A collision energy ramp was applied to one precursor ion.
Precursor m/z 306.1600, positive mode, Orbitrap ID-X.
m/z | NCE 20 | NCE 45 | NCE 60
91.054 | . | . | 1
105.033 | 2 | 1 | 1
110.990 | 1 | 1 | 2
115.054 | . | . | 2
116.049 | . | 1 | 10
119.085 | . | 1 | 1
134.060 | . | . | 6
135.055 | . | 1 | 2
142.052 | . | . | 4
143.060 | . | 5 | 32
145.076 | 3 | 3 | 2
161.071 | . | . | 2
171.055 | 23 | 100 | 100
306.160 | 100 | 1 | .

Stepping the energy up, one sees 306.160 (C19H20N3O+) lose its lead to 171.055 (C10H7N2O+).
Adduct: [M+H]+
Fragments: 171.055 C10H7N2O+, 143.060 C9H7N2+, 116.049 C8H6N+
Formula: C19H19N3O
Smiles: CCc1cccc(C)c1NC(=O)c1ccc(-n2cccn2)cc1
